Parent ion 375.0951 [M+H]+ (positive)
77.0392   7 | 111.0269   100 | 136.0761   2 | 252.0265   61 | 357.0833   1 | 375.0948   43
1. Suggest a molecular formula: C17H18N4O2S2
2. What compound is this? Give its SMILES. COc1cccc(NC(=O)CSc2nncn2CCc2cccs2)c1
3. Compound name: N-(3-methoxyphenyl)-2-({4-[2-(thiophen-2-yl)ethyl]-4H-1,2,4-triazol-3-yl}sulfanyl)acetamide
4. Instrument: Bruker timsTOF Pro 2
5. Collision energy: 20/40/60 eV combined
6. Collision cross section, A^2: 185.9
